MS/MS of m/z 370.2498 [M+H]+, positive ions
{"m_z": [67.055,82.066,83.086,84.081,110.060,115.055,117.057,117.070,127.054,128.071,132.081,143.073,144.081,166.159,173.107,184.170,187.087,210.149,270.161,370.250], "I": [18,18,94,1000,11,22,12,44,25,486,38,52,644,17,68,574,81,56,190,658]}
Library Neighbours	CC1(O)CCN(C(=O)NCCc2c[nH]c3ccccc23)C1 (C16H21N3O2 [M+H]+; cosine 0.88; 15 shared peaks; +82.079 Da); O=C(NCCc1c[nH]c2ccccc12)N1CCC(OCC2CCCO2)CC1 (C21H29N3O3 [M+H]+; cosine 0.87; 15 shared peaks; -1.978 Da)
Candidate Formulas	C17H34F3N3S (-0.1 ppm), C22H31N3O2 (+2.4 ppm), C14H35N5O4S (+4.2 ppm); 32 CHNOPSFCl formulas within 10 ppm
Formula	C22H31N3O2
Diagnostic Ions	84.081 = tetrahydropyridinium (piperidine type)
Smiles	C(CNC(=O)N1CCC(OCC2CCCC2)CC1)c1c[nH]c2ccccc12
Instrument	Bruker timsTOF Pro 2
Collision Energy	20/40/60 eV combined
Ccs	195.5
